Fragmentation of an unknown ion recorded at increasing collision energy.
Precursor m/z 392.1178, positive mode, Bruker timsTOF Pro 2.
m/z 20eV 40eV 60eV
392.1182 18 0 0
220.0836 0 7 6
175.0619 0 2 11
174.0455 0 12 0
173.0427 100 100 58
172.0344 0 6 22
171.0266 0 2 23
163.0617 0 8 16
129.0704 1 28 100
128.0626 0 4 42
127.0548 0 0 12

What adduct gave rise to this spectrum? [M+H]+. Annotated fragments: 175.0619 C8H7N4O+; 173.0427 C11H9S+; 172.0344 C11H8S+; 171.0266 C11H7S+; 163.0617 C7H7N4O+. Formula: C20H17N5O2S. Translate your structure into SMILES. O=C(COc1ccc(-n2cnnn2)cc1)NC(c1ccccc1)c1cccs1.
